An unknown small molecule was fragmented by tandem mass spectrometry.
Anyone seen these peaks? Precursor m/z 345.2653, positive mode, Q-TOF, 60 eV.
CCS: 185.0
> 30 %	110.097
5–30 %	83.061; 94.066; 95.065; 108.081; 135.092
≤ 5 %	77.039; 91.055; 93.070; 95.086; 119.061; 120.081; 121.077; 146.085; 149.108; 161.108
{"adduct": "[M+H]+", "formula": "C20H32N4O", "smiles": "CN(CC1CCCN(C)C1c1cncn1C)C(=O)C(C1CC1)C1CC1"}
